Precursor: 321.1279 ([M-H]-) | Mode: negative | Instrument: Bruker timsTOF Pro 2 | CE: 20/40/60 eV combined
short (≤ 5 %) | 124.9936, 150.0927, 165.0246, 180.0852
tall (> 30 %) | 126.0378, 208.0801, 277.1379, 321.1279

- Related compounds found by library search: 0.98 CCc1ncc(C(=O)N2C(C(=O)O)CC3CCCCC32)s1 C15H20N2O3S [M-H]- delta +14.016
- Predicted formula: C16H22N2O3S
- Characteristic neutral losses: CO2 (carbon dioxide) to 277.1379
- Contained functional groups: carboxylic acid, amide, pyrrolidine, thiazole
- What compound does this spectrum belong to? 1-(2-propyl-1,3-thiazole-5-carbonyl)-octahydro-1H-indole-2-carboxylic acid
- Structure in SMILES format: CCCc1ncc(C(=O)N2C(C(=O)O)CC3CCCCC32)s1
